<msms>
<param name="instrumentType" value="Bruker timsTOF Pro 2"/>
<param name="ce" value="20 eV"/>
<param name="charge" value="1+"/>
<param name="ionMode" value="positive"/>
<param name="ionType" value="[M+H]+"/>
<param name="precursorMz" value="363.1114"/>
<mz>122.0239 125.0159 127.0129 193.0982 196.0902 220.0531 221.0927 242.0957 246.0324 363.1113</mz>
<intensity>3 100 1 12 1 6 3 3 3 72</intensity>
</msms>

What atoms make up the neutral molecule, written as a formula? C18H19ClN2O4
Deduced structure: CC(C)C(NC(=O)c1ccc(=O)n(Cc2ccccc2Cl)c1)C(=O)O
Q: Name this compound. (2R)-2-({1-[(2-chlorophenyl)methyl]-6-oxo-1,6-dihydropyridin-3-yl}formamido)-3-methylbutanoic acid
